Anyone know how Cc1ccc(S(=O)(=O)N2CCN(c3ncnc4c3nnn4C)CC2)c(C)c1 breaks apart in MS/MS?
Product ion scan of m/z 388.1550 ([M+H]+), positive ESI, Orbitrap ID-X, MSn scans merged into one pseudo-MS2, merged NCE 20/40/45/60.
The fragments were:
# LARGE (over 30%)
105.0697 [C8H9+], 108.0429, 151.0725 [C5H7N6+], 388.1546 [C17H22N7O2S+]
# MEDIUM (5 to 30%)
51.0229 [C4H3+], 68.0492 [C4H6N+], 77.0384 [C6H5+], 79.0540, 95.0490, 123.0803, 133.0758, 218.1149 [C9H12N7+]
